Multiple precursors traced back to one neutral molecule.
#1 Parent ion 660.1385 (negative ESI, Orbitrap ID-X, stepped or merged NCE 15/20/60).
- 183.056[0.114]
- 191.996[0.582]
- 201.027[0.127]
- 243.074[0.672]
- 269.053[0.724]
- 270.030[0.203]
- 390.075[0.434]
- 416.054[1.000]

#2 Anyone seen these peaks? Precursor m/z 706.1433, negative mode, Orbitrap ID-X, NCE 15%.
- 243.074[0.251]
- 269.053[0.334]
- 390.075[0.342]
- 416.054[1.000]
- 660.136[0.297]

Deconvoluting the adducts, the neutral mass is 661.1458 from 660.1385 as [M-H]-, 661.1451 from 706.1433 as [M+HCOO]-.
1. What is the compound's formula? C32H23ClF3N7O4
2. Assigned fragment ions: from the [M+HCOO]- precursor, 660.136 C32H22ClF3N7O4-
3. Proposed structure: O=C(Nc1cccc(-c2nc(-c3ccc(NC(=O)c4cccnc4)cc3Cl)no2)c1)Nc1ccc(NC(=O)C2CC2)c(C(F)(F)F)c1
4. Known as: EGFR-IN-8
